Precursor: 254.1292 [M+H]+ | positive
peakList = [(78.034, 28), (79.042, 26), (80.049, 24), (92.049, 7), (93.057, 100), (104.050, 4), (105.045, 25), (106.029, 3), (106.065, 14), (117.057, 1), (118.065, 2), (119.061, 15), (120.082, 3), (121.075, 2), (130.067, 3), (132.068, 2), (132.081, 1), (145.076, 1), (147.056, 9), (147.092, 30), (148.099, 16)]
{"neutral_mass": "253.1215", "formula": "C15H15N3O", "fragments": "147.092 C9H11N2+, 105.045 C6H5N2+, 93.057 C6H7N+, 79.042 C5H5N+, 78.034 C5H4N+", "smiles": "O=C(c1ccccn1)N1CCCC1c1ccncc1", "instrument": "Bruker timsTOF Pro 2", "collision_energy": "60 eV", "ccs": "160.0"}
